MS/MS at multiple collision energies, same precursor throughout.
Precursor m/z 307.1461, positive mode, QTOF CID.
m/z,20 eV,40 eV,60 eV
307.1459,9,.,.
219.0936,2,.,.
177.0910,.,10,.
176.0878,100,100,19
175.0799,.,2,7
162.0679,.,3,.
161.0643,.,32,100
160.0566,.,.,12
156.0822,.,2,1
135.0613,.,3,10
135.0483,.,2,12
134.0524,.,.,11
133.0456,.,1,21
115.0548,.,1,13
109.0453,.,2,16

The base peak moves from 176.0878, C11H11FN+, at the lowest energy to 161.0643, C10H8FN+, at the highest.
Adduct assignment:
[M+H]+
So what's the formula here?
C16H19FN2O3
Q: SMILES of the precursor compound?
Cn1cc(CCNC(=O)C2(O)CCOC2)c2ccc(F)cc21
